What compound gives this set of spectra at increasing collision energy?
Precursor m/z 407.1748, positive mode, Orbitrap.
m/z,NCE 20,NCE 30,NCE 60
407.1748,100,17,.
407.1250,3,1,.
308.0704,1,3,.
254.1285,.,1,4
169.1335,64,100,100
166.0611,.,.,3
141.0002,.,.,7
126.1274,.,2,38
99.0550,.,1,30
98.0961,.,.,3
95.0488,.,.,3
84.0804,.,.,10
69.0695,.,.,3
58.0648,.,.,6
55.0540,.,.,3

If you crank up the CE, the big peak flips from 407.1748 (C19H27N4O4S+) to 169.1335 (C9H17N2O+).
ADDUCT	[M+H]+
FRAGMENTS	169.1335 C9H17N2O+; 126.1274 C8H16N+; 99.0550 C4H7N2O+
FORMULA	C19H26N4O4S
SMILES	CC1CCN(CCNC(=O)c2nc(CCS(=O)(=O)c3ccccc3)no2)CC1
NAME	3-[2-(BENZENESULFONYL)ETHYL]-N-[2-(4-METHYLPIPERIDIN-1-YL)ETHYL]-1,2,4-OXADIAZOLE-5-CARBOXAMIDE
